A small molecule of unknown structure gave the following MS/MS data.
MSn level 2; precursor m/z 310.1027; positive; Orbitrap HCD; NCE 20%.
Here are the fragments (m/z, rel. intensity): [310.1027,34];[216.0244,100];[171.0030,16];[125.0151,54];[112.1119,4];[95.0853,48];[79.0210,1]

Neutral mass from [M+H]+: 310.1027 - 1.0073 = 309.0954 Da.
Elemental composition C16H20ClNOS (0.0 ppm, RDBE 7), picked from 23 formulas within 5 ppm.
With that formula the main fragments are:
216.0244 C9H11ClNOS+, loss of C7H10
171.0030 C8H8ClS+, loss of C8H13NO
125.0151 C7H6Cl+, loss of C9H15NOS; chlorobenzyl
112.1119 C7H14N+, loss of C9H7ClOS
95.0853 C7H11+, loss of C9H10ClNOS
Pieces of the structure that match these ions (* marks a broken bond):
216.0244 *NC(=O)CSCc1ccccc1Cl
171.0030 *CSCc1ccccc1Cl
125.0151 *Cc1ccccc1Cl
112.1119 *NC1CC2CCC1C2
Confirmed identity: N-bicyclo[2.2.1]hept-2-yl-2-[(2-chlorobenzyl)sulfanyl]acetamide, C16H20ClNOS, O=C(CSCc1ccccc1Cl)NC1CC2CCC1C2
